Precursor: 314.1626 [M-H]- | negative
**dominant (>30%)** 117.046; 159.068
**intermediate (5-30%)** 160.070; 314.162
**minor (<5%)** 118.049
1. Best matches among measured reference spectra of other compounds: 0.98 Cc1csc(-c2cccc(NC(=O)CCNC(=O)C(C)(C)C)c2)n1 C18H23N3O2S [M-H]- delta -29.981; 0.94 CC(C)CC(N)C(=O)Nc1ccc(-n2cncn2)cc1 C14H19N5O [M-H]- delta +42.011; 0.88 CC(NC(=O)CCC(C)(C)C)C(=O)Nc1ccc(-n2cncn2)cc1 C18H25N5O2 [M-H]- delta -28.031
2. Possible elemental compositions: C16H21N5O2 (+1.1 ppm), C13H22FN5O3 (-2.5 ppm), C10H23F2N5O4 (-6.1 ppm); 24 CHNOPSFCl formulas within 10 ppm
3. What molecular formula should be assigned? C16H21N5O2
4. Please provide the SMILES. CC(NC1CCOCC1)C(=O)Nc1ccc(-n2cncn2)cc1
5. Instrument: Bruker timsTOF Pro 2
6. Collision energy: 40 eV
7. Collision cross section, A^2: 183.3
